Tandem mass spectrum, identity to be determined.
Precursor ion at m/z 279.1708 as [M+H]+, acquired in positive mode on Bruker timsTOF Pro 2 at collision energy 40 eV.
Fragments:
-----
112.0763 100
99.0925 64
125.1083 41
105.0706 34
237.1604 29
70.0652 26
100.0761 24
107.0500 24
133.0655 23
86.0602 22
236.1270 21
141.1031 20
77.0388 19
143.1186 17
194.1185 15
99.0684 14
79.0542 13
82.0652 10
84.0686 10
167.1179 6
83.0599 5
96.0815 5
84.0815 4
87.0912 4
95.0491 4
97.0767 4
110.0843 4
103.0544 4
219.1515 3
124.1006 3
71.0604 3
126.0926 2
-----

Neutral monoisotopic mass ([M+H]+): 279.1708 - 1.0073 = 278.1635 Da
Got 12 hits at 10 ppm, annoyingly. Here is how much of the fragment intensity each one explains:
C15H22N2O3 +1.7 ppm, 100%
C13H19FN6 -7.2 ppm, 84%
C8H19FN8O2 +7.3 ppm, 86%
With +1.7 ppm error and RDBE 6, C15H22N2O3 fits the fragments better than the alternatives.
Diagnostic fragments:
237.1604 C13H21N2O2+, loss of ketene (C2H2O)
133.0655 C9H9O+, loss of C6H14N2O2
125.1083 C7H13N2+, loss of C8H10O3
112.0763 C6H10NO+, loss of C9H13NO2
107.0500 C7H7O+, loss of C8H16N2O2
105.0706 C8H9+, loss of C7H14N2O3
100.0761 C5H10NO+, loss of C10H13NO2
99.0925 C5H11N2+, loss of C10H12O3
70.0652 C4H8N+, loss of C11H15NO3
Fragment-to-structure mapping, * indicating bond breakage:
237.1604 *N1CCN(CC(O)COc2ccccc2)CC1
133.0655 *CC(*)COc1ccccc1
112.0763 *CCN(CC*)C(C)=O
107.0500 *COc1ccccc1
Formula C15H22N2O3 - structure CC(=O)N1CCN(CC(O)COc2ccccc2)CC1.
